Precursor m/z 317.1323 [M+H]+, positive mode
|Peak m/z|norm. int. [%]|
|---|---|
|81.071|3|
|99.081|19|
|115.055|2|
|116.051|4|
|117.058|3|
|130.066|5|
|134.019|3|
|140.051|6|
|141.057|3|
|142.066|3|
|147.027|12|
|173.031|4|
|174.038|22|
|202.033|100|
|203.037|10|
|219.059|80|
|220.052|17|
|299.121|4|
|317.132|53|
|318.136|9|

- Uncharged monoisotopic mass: 316.1245
- Give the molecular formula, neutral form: C17H20N2O2S
- Can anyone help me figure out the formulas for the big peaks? 299.121 C17H19N2OS+, 219.059 C11H11N2OS+, 202.033 C11H8NOS+, 174.038 C10H8NS+, 173.031 C10H7NS+, 99.081 C6H11O+
- Substructures: amide, benzene ring, thiazole
- SMILES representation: Cc1ccccc1-c1nc(C(=O)NCC2(C)CCCO2)cs1
- Title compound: N-[(2-methyloxolan-2-yl)methyl]-2-(2-methylphenyl)-1,3-thiazole-4-carboxamide
- Instrument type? Bruker timsTOF Pro 2
- CE: stepped 20/40/60 eV
- Collision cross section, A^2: 177.4
